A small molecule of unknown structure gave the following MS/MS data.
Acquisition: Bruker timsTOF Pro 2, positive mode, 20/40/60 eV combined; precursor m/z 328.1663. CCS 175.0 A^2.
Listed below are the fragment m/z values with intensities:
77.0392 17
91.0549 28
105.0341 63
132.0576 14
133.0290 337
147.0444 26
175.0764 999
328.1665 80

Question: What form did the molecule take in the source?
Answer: [M+H]+
Question: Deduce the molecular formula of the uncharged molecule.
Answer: C18H21N3O3
Question: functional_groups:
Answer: amide, benzene ring, pyrrolidine
Question: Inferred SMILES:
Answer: Cc1nc(C2CCCN2C(=O)c2cccc3c2OC(C)C3C)no1
Question: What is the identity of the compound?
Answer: 3-[1-(2,3-dimethyl-2,3-dihydro-1-benzofuran-7-carbonyl)pyrrolidin-2-yl]-5-methyl-1,2,4-oxadiazole
